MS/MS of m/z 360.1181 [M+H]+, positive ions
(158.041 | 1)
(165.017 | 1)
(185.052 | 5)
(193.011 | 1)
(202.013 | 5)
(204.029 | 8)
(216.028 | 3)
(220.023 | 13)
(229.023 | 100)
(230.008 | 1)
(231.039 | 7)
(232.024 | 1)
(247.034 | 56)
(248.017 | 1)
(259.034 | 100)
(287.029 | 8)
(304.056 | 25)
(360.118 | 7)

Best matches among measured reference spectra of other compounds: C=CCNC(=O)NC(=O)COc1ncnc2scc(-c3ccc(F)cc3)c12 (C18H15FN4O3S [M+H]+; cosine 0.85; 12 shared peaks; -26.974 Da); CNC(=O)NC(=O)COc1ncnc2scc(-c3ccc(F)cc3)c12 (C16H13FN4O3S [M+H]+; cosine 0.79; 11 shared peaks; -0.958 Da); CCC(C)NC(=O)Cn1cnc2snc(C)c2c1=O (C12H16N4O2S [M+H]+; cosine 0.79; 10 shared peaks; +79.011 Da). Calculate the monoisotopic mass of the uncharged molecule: 359.1104. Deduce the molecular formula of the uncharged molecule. C18H18FN3O2S. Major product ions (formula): 304.056 C14H11FN3O2S+, 287.029 C14H8FN2O2S+, 259.034 C13H8FN2OS+, 247.034 C12H8FN2OS+, 229.023 C12H6FN2S+. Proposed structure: C(C)(C)(C)NC(=O)COc1ncnc2scc(-c3ccc(F)cc3)c12. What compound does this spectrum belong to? N-tert-butyl-2-{[5-(4-fluorophenyl)thieno[2,3-d]pyrimidin-4-yl]oxy}acetamide. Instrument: Bruker timsTOF Pro 2. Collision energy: 40 eV. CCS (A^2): 188.2.
